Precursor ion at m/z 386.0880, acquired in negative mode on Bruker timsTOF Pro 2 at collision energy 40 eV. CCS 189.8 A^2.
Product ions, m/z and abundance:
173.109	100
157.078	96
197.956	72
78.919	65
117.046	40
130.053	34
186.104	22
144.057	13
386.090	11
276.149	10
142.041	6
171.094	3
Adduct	[M-H]-
Neutral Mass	387.0946
Precursor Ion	C19H21BrN3O-
Fragments	197.956 C7H5BrNO-; 173.109 C11H13N2-; 157.078 C10H9N2-
Formula	C19H22BrN3O
Rdbe	10
Groups	methoxy; secondary amine; benzene ring; imidazole; aryl bromide
Smiles	c12ccccc1[nH]c(C(NCc1ccc(OC)c(Br)c1)C(C)C)n2
